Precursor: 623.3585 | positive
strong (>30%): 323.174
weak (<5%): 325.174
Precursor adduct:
[2M+Na]+
Based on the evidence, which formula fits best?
C18H24N2O2
Instrument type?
Bruker timsTOF Pro 2
Which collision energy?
20 eV
CCS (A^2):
243.9
